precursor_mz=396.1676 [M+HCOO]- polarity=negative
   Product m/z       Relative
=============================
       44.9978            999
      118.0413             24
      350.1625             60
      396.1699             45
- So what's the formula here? C19H21N5O2
- Which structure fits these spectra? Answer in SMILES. O=C(c1cccc(NCc2cnc3ccnn3c2)c1)N1CCCC(O)C1
- MS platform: Orbitrap ID-X
- Which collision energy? stepped or merged NCE 15/20/60
